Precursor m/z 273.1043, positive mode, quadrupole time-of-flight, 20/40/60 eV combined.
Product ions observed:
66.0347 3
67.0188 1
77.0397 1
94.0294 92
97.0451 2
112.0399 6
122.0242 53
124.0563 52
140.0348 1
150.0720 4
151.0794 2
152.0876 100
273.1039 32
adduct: [M+H]+
formula: C15H13FN2O2
smiles: O=C(c1ncccc1O)N1CCCc2cc(F)ccc21
